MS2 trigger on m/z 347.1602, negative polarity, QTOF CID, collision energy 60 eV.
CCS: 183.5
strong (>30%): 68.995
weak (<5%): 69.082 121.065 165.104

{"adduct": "[M-H]-", "formula": "C16H23F3N2O3", "smiles": "CC1CC1C(=O)N1CCC(C2OCCC2NC(=O)C(F)(F)F)CC1", "name": "rac-2,2,2-trifluoro-N-[(2R,3S)-2-[1-(2-methylcyclopropanecarbonyl)piperidin-4-yl]oxolan-3-yl]acetamide"}
